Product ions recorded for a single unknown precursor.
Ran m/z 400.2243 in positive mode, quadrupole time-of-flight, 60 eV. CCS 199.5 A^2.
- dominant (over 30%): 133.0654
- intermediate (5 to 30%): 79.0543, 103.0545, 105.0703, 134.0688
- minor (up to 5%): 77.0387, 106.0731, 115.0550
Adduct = [M+H]+
Formula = C22H29N3O4
Smiles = CCOC1(c2nc(C3CCCO3)no2)CCN(Cc2ccc3c(c2)CCO3)CC1
